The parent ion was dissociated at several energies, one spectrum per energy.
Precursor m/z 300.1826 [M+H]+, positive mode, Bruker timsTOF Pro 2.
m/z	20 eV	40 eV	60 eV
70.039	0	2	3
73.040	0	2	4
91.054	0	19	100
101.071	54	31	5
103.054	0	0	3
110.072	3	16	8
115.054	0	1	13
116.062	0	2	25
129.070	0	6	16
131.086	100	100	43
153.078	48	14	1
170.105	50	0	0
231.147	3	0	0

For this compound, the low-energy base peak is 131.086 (C10H11+) and the high-energy base peak is 91.054 (C7H7+).
Note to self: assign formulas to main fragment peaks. 170.105 C6H12N5O+; 153.078 C6H9N4O+; 131.086 C10H11+; 129.070 C10H9+; 116.062 C9H8+; 115.054 C9H7+; 110.072 C5H8N3+; 101.071 C4H9N2O+
Elemental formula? C16H21N5O
Please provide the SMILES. O=C(NCCCn1cncn1)NC1CCCc2ccccc21
